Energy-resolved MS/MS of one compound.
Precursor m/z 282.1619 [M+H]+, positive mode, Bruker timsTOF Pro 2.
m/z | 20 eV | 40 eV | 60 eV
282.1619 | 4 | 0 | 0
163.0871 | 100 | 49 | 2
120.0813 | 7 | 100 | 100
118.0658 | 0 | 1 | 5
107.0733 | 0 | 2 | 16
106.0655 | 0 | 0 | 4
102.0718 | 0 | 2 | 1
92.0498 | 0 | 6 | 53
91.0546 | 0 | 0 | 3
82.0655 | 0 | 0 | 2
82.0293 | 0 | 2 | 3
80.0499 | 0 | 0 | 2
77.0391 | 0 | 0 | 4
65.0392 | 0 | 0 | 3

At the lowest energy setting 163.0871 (C9H11N2O+) is the base peak; at the highest, 120.0813 (C8H10N+) is.
- Empirical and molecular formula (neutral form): C14H20FN3O2
- Translate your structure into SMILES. Cc1cccnc1CCNC(=O)N1CC(F)CC1CO
